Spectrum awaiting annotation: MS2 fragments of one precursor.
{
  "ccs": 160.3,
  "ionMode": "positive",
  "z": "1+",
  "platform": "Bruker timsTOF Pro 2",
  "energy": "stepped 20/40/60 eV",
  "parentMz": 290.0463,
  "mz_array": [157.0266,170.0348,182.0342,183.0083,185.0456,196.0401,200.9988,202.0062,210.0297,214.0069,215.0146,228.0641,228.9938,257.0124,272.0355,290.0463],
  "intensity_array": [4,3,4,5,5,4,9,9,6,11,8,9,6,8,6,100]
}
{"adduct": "[M+H]+", "precursor_ion": "C12H11F3NO2S+", "neutral_losses": "H2O (water) to 272.0355", "formula": "C12H10F3NO2S", "rdbe": "7", "groups": "alcohol, methoxy, benzene ring, trifluoromethyl", "smiles": "c1c(-c2c(OC)nsc2CO)cccc1C(F)(F)F"}
